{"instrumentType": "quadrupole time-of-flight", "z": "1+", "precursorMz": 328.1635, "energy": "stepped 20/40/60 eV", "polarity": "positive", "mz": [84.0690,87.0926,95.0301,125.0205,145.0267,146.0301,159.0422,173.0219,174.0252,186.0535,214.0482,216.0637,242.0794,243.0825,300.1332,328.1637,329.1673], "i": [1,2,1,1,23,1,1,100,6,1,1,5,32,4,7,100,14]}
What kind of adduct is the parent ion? [M+H]+
Formulas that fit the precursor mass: C11H26FN5OS2 (-0.2 ppm), C16H20F3N3O (+1.2 ppm), C15H31Cl2NS (+2.4 ppm), C16H23F2N3S (-5.7 ppm); 36 CHNOPSFCl formulas within 10 ppm
Formula: C16H20F3N3O
Determine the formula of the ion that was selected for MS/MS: C16H21F3N3O+
Determine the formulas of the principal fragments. 242.0794 C12H11F3NO+; 173.0219 C8H4F3O+; 145.0267 C7H4F3+
What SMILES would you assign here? O=C(c1cccc(C(F)F)c1F)N1CCC(N2CCNCC2)C1
